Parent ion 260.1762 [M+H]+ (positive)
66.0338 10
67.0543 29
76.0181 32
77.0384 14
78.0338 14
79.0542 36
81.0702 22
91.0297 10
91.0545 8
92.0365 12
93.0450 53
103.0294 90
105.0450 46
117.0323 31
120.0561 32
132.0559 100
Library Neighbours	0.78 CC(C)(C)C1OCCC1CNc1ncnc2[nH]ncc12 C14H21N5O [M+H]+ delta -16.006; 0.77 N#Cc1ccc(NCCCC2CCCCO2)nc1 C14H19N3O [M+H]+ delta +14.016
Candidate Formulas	C15H21N3O (+1.8 ppm), C12H22FN3O2 (-2.6 ppm), C13H26NO2P (-4.6 ppm), C14H26ClNO (-5.3 ppm); 6 CHNOPSFCl formulas within 10 ppm
Formula	C15H21N3O
Precursor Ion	C15H22N3O+
Name	5-({[1-(2-methoxyethyl)cyclopentyl]methyl}amino)pyridine-2-carbonitrile
Smiles	COCCC1(CNc2ccc(C#N)nc2)CCCC1
Instrument	Bruker timsTOF Pro 2
Collision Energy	60 eV
Ccs	167.3
